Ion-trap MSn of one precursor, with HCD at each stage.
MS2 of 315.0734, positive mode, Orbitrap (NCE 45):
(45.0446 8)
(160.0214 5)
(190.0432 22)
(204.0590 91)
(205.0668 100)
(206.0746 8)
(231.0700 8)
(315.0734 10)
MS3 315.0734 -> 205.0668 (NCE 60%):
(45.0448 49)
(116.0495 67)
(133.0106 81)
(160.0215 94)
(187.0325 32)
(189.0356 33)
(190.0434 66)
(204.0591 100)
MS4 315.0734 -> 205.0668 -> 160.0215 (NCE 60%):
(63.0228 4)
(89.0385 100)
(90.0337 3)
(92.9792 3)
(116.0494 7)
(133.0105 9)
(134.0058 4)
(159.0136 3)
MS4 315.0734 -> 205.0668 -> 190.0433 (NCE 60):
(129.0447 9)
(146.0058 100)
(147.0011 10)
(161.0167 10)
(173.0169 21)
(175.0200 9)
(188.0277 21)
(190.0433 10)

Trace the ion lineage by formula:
C15H15N4S2+ -(C5H4NS)-> C10H11N3S+ -(CH5N2)-> C9H6NS+
C15H15N4S2+ -(C5H4NS)-> C10H11N3S+ -(CH3)-> C9H8N3S+
{"adduct": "[M+H]+", "formula": "C15H14N4S2", "smiles": "C(=NNc1ncnc2sc3c(c12)CCCC3)c1cccs1", "name": "2-thiophenecarbaldehyde 5,6,7,8-tetrahydro[1]benzothieno[2,3-d]pyrimidin-4-ylhydrazone"}
